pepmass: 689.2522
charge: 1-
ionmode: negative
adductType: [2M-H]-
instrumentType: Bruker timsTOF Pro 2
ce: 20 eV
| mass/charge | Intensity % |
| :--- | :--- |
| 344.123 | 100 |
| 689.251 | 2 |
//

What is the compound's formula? C15H18F3N3O3
Note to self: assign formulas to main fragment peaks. 344.123 C15H17F3N3O3-
